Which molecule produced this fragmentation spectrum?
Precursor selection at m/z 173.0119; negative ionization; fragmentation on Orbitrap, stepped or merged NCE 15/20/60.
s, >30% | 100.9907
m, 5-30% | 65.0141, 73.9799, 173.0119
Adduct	[M-H]-
Formula	C6H7ClN2O2
Groups	carboxylic acid, pyrazole, aryl chloride
Smiles	O=C(O)CCn1cc(Cl)cn1
Name	3-(4-chloro-1H-pyrazol-1-yl)propanoic acid
